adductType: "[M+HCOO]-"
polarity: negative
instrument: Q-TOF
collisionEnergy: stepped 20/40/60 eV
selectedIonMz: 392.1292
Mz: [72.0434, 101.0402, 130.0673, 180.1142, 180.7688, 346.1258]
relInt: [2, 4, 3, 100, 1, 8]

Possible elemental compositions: C17H21N3O3S (+1.8 ppm), C12H16F3N7O2 (-2.2 ppm), C12H21F4N3O2S (+5.6 ppm); 71 CHNOPSFCl formulas within 10 ppm. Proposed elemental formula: C17H21N3O3S. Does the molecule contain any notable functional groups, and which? amide, sulfone, benzene ring, pyrazole. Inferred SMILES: Cc1n[nH]c(C)c1CCC(=O)N(C)C1CS(=O)(=O)c2ccccc21.
